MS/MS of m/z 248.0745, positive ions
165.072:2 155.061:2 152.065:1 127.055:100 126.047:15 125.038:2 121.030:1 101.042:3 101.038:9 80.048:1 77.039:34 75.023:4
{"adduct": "[M+H-H2O]+", "formula": "C13H15NO3S", "smiles": "O=S(=O)(NCC(C)O)c1ccc2ccccc2c1", "instrument": "Bruker timsTOF Pro 2", "collision_energy": "60 eV", "ccs": "150.2"}
